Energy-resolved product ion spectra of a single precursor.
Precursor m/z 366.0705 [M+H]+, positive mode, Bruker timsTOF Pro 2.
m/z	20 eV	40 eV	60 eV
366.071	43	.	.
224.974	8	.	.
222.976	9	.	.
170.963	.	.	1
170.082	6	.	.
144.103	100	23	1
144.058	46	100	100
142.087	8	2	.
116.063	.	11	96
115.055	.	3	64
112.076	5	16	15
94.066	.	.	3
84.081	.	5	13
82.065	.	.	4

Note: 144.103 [C7H14NO2+] is the top peak at low CE, replaced by 144.058 [C10H8O+] once the energy is high.
1. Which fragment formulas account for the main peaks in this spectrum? 144.103 C7H14NO2+; 144.058 C10H8O+; 116.063 C9H8+; 115.055 C9H7+; 112.076 C6H10NO+; 84.081 C5H10N+
2. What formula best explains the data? C17H20BrNO3
3. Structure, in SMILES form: COC(=O)C1CCN(C(=O)C2CC2c2cccc(Br)c2)CC1
